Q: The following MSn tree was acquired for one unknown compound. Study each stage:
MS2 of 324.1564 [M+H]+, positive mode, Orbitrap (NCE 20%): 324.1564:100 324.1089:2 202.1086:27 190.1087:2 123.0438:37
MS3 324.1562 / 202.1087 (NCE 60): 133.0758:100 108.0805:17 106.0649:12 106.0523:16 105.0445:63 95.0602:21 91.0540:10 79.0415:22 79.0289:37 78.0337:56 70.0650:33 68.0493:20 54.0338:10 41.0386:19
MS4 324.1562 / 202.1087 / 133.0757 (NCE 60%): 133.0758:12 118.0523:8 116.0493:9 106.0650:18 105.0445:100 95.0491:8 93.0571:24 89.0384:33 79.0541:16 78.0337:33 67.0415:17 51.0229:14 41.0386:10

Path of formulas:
C16H18N7O+, minus C6H6N2O gives C10H12N5+
FORMULA	C16H17N7O
SMILES	O=C(NCc1nnc2ccc(N3CCCC3)nn12)c1ccncc1
